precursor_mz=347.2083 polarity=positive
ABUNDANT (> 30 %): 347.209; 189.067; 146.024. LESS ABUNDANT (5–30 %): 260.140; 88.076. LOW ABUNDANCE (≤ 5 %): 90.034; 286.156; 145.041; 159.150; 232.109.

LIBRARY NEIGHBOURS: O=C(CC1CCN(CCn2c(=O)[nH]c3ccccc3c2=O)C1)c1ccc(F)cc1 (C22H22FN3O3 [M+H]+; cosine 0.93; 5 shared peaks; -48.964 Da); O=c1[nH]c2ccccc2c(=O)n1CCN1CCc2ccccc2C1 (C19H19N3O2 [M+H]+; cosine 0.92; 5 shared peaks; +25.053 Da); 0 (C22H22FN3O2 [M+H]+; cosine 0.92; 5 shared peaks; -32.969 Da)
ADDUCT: [M+H]+
NEUTRAL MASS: 346.2005
FORMULA: C18H26N4O3
FRAGMENTS: 260.140 C14H18N3O2+; 189.067 C10H9N2O2+; 88.076 C4H10NO+
SMILES: CC1(C)CN(c2nc3ccccc3c(=O)n2CCO)CCN1CCO
INSTRUMENT: Bruker timsTOF Pro 2
COLLISION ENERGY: 20/40/60 eV combined
CCS: 182.0
